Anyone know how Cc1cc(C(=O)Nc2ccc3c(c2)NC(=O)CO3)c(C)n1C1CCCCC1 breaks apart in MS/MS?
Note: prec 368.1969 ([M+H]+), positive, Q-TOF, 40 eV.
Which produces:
m/z = 80.0498 | h = 2; m/z = 81.0574 | h = 3; m/z = 83.0857 | h = 5; m/z = 96.0809 | h = 53; m/z = 122.0605 | h = 100; m/z = 163.0513 | h = 3; m/z = 178.1598 | h = 28; m/z = 204.1391 | h = 90
